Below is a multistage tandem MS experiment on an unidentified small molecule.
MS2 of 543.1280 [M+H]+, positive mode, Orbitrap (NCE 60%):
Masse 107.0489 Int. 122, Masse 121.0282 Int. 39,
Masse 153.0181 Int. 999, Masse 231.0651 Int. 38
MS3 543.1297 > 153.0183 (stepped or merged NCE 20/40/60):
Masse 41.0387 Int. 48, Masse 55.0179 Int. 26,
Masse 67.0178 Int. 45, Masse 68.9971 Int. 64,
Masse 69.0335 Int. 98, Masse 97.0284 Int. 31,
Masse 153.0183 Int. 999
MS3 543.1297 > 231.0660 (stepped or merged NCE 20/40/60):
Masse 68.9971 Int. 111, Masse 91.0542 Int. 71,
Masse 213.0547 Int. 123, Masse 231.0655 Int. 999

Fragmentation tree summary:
C30H23O10+ -(C23H18O6)-> C7H5O4+
C30H23O10+ -(C17H12O6)-> C13H11O4+
Which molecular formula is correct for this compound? C30H22O10. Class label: Flavonoids / Biflavonoids and polyflavonoids. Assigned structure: c1cc(C2Oc3cc(O)cc(O)c3C(=O)C2C2C(=O)c3c(O)cc(O)cc3OC2c2ccc(O)cc2)ccc1O. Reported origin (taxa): Stellera chamaejasme, Wikstroemia sikokiana, Diphysa robinioides, Diphysa americana, among others.
